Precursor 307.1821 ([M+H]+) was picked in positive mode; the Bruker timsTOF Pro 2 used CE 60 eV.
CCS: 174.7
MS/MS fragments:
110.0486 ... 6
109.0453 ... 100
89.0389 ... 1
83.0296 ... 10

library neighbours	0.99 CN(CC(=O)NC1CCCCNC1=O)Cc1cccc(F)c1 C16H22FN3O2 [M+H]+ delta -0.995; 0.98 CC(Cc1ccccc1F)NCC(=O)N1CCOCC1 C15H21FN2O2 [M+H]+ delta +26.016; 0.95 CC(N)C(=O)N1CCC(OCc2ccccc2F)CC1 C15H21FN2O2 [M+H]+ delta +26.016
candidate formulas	C10H23FN8S (-0.7 ppm), C17H23FN2O2 (+1.5 ppm), C15H28FO3P (-3.9 ppm), C12H24ClFN6 (+4.3 ppm), C9H22N8O4 (-5.2 ppm); 17 CHNOPSFCl formulas within 10 ppm
formula	C17H23FN2O2
fragments	109.0453 C7H6F+
rdbe	7
smiles	O=C(NCC1CCCO1)C1CCCN1Cc1ccc(F)cc1
